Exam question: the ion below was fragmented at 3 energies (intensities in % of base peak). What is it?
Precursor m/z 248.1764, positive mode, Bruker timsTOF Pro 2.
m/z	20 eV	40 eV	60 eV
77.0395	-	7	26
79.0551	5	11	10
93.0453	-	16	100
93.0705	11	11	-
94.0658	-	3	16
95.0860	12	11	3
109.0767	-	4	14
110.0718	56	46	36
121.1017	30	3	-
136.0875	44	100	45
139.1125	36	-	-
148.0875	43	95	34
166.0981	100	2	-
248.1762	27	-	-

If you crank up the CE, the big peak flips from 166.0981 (C8H12N3O+) to 93.0453 (C5H5N2+).
Q: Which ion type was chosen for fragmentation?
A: [M+H]+
Q: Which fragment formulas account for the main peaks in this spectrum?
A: 166.0981 C8H12N3O+, 148.0875 C8H10N3+, 139.1125 C9H15O+, 136.0875 C7H10N3+, 121.1017 C9H13+, 110.0718 C5H8N3+, 95.0860 C7H11+, 94.0658 C6H8N+
Q: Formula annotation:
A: C14H21N3O
Q: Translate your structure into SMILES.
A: Cc1ccnc(NC2CCOC3(CCCC3)C2)n1
